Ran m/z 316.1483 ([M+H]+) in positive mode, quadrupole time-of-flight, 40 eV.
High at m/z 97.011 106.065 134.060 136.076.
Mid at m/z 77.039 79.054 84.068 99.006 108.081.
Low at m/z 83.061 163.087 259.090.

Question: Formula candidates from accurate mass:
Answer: C12H24F2NO4P (-0.2 ppm), C17H21N3OS (+1.6 ppm), C14H22FN3O2S (-2.1 ppm), C15H23FNO3P (+3.4 ppm), C11H21ClF3N5 (-8.7 ppm); 34 CHNOPSFCl formulas within 10 ppm
Question: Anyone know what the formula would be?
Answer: C17H21N3OS
Question: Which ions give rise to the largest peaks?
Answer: 163.087 C9H11N2O+; 136.076 C8H10NO+; 134.060 C8H8NO+; 108.081 C7H10N+; 106.065 C7H8N+; 97.011 C5H5S+; 84.068 C4H8N2+; 77.039 C6H5+
Question: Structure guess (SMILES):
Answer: Cc1ccc(C(=O)N2CCN(Cc3ccsc3)CC2)c(C)n1
